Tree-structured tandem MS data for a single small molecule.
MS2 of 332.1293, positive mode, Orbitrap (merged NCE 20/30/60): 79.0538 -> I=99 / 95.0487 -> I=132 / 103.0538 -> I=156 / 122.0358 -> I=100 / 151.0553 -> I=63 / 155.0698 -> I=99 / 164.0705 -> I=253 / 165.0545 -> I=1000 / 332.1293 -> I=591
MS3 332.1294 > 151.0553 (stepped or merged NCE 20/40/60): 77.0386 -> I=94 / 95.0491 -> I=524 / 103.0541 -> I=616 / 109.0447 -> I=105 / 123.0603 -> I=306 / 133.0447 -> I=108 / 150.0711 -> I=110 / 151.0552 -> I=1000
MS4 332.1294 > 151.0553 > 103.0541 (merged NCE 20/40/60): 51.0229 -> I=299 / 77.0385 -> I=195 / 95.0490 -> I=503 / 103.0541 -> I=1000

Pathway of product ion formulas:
C18H19FNO4+ -(C9H11NO3)-> C9H8FO+ -(CHFO)-> C8H7+
Q: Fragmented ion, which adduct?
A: [M+H]+
Q: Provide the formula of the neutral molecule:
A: C18H18FNO4
Q: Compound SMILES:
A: COc1ccc(C(=O)NC2(c3ccccc3F)COC2)cc1OC
